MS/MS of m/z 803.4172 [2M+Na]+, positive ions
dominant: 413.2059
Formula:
C21H30N2O5
Instrument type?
Bruker timsTOF Pro 2
Energy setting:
40 eV
CCS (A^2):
278.6
